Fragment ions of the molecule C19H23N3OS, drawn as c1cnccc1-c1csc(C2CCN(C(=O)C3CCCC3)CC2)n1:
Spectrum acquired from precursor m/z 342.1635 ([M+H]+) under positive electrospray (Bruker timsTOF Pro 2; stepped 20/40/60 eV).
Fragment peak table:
30-100%: [342.165,246.107]
5-30%: [203.065,189.049,136.023]
0-5%: [229.080,244.091,104.051,163.033]
Collision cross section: 187.7
